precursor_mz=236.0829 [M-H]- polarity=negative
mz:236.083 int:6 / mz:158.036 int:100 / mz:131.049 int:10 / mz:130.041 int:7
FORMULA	C14H11N3O
SMILES	O=C(Nc1cc2cc[nH]c2cn1)c1ccccc1
NAME	OAC1
INSTRUMENT	Orbitrap ID-X
COLLISION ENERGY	NCE 45%
